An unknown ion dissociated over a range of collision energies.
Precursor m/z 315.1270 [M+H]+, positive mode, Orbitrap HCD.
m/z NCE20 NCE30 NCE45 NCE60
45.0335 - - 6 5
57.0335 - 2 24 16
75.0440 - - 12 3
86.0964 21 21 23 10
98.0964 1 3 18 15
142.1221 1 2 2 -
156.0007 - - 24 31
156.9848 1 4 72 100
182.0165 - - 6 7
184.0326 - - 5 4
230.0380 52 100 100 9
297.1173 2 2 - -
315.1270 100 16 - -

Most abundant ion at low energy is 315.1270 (C15H21ClFN2O2+); at high energy it is 156.9848 (C7H3ClFO+).
Question: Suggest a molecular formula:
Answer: C15H20ClFN2O2
Question: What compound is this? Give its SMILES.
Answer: O=C(NC(CO)CN1CCCCC1)c1cc(F)cc(Cl)c1
